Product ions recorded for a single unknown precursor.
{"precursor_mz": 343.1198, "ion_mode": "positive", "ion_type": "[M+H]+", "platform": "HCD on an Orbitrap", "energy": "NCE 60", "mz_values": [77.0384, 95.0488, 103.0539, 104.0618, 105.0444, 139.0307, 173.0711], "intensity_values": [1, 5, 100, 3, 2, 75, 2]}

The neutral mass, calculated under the [M+H]+ assumption, is 343.1198 - 1.0073 = 342.1125 Da.
Accurate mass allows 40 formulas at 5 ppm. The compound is C19H19ClN2O2 (-2.9 ppm, 11 rings plus double bonds).
Observed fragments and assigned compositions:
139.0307 C8H8Cl+, loss of C11H12N2O2
104.0618 C8H8+, loss of C11H12ClN2O2
103.0539 C8H7+, loss of C11H13ClN2O2
Cleaved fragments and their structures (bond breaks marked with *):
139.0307 *CCc1ccc(Cl)cc1
104.0618 *CCc1ccc(*)cc1
103.0539 *CCc1ccc(*)cc1
Verdict: Cc1ccc(N2C(=O)CC(NCCc3ccc(Cl)cc3)C2=O)cc1 (formula C19H19ClN2O2).
